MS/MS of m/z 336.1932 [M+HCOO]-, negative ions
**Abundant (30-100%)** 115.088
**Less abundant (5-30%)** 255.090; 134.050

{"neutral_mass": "291.1947", "formula": "C16H25N3O2", "fragments": "115.088 C5H11N2O-", "smiles": "CCCNC(=O)CNC(=O)NCC(C)c1cccc(C)c1", "instrument": "Bruker timsTOF Pro 2", "collision_energy": "40 eV", "ccs": "187.4"}
